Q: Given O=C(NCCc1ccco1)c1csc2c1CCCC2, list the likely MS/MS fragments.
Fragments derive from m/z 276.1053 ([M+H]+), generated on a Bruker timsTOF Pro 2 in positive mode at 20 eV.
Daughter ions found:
mz <- c(67.055, 95.050, 139.058, 141.055, 165.037, 167.034, 182.064, 276.106)
intensity <- c(0.04, 0.81, 0.39, 0.02, 0.75, 0.04, 1.00, 0.13)
ann <- c("C5H7+", "C6H7O+", "C8H11S+", NA, "C9H9OS+", NA, "C9H12NOS+", "C15H18NO2S+")
CCS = 161.8
